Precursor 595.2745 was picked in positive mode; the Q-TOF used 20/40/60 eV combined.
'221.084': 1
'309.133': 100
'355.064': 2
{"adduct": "[2M+Na]+", "formula": "C15H18N4O2", "fragments": "309.133 C15H18N4NaO2+", "smiles": "Cn1cnc(-c2ccc(NC(=O)C3CCCOC3)cc2)n1"}
